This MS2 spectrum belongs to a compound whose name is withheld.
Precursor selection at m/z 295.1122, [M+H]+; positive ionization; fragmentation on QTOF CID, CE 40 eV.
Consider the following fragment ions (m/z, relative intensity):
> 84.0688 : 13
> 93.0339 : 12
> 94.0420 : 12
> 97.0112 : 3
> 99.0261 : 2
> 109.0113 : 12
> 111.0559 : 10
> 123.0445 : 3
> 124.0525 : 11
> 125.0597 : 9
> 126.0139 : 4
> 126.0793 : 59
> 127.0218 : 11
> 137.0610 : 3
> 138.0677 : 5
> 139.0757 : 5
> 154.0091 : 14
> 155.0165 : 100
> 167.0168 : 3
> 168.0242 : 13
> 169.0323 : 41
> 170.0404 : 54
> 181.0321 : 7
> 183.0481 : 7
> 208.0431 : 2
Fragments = 170.0404 C8H10O2S+; 169.0323 C8H9O2S+; 168.0242 C8H8O2S+; 155.0165 C7H7O2S+; 154.0091 C7H6O2S+; 126.0793 C6H10N2O+; 93.0339 C6H5O+; 84.0688 C4H8N2+
Formula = C14H18N2O3S
Groups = methoxy, thioether, benzene ring
Smiles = COc1ccc(SCc2nnc(C(C)C)o2)cc1OC
